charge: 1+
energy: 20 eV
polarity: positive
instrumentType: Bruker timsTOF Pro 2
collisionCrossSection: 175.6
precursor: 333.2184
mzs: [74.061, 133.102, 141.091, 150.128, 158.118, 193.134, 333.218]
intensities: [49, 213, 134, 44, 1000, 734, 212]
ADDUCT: [M+H]+
FORMULA: C19H28N2O3
GROUPS: urea, benzene ring
SMILES: c1(C)cccc(C)c1CCNC(=O)NC1CCOC2(CCOC2)C1
NAME: 1-[2-(2,6-dimethylphenyl)ethyl]-3-{2,6-dioxaspiro[4.5]decan-9-yl}urea
